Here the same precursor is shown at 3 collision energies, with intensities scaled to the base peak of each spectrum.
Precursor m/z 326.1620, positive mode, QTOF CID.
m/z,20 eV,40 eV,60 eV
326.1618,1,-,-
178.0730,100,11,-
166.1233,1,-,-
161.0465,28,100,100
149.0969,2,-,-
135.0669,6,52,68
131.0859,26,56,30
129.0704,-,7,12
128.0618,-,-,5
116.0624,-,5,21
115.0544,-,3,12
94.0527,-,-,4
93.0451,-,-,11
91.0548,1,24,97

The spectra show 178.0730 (C7H8N5O+) as the strongest signal at low energy, with 161.0465 (C7H5N4O+) taking its place at high energy.
{"adduct": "[M+H]+", "fragments": "178.0730 C7H8N5O+; 161.0465 C7H5N4O+; 135.0669 C6H7N4+; 131.0859 C10H11+; 129.0704 C10H9+; 116.0624 C9H8+; 115.0544 C9H7+; 91.0548 C7H7+", "formula": "C17H19N5O2", "smiles": "O=C(Nc1nc2ccccn2n1)NC(CCCO)c1ccccc1"}
